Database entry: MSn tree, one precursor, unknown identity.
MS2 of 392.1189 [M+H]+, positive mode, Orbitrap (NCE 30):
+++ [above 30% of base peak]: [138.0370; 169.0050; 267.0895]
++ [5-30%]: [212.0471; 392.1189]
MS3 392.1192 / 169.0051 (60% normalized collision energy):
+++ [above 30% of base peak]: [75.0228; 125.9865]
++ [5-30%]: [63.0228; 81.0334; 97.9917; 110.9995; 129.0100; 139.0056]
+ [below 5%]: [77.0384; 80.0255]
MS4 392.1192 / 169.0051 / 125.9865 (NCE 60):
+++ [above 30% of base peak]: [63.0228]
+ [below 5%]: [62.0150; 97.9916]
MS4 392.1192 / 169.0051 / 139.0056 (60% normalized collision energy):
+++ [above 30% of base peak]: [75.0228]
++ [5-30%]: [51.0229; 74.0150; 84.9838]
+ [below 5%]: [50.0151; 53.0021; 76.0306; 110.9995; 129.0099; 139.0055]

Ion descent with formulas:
C19H23ClN3O2S+, minus C11H17N3S gives C8H6ClO2+, minus C2H3O gives C6H3ClO+
Which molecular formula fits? C19H22ClN3O2S. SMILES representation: COc1ccc(Cl)cc1C(=O)N1CCN(Cc2nc(C3CC3)cs2)CC1.
